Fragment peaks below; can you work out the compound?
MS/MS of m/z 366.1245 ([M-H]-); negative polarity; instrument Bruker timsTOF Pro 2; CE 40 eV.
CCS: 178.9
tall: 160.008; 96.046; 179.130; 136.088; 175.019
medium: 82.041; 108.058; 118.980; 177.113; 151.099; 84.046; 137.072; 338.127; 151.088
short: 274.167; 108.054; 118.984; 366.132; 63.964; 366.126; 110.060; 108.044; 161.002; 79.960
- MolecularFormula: C15H21N5O4S
- Functional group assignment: lactam; sulfonamide; pyrazole
- Canonical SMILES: C1(NS(=O)(=O)c2c(C)noc2C)CCCN(c2ccnn2CC)C1=O
